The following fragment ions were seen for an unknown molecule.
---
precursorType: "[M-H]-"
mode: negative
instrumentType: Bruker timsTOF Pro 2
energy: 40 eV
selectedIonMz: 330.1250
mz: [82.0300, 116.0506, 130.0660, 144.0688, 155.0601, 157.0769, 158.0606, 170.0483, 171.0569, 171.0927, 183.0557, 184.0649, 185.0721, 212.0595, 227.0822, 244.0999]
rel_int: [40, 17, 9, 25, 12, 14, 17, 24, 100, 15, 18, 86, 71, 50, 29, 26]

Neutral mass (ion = [M-H]-): 330.1250 + 1.0073 = 331.1323 Da.
Searched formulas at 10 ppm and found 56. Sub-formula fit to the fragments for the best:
C11H19FN7O2P +0.3 ppm, 100%
C20H17N3O2 +0.6 ppm, 100%
C10H15F2N9O2 +1.8 ppm, 100%
C10H18FN9OS -4.9 ppm, 100%
Parsimony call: C20H17N3O2 (+0.6 ppm, RDBE 14) beats C10H15F2N9O2, which covers the fragments equally but needs more heteroatom kinds.
Going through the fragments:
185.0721 C11H9N2O-, loss of C9H7NO
184.0649 C11H8N2O-, loss of C9H8NO
183.0557 C11H7N2O-, loss of C9H9NO
171.0569 C10H7N2O-, loss of C10H9NO
170.0483 C10H6N2O-, loss of C10H10NO
158.0606 C10H8NO-, loss of C10H8N2O
144.0688 C9H8N2-, loss of C11H8NO2
116.0506 C8H6N-, loss of C12H10N2O2
82.0300 C4H4NO-, loss of C16H12N2O
Give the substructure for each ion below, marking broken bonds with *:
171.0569 *C(=O)Nc1ccc2[nH]c(C)cc2c1
158.0606 *c1c(-c2ccccc2)noc1C
144.0688 *Nc1ccc2[nH]c(C)cc2c1
116.0506 *c1ccc2[nH]c(*)cc2c1
ID: Cc1cc2cc(NC(=O)c3c(-c4ccccc4)noc3C)ccc2[nH]1  FORMULA: C20H17N3O2
Positional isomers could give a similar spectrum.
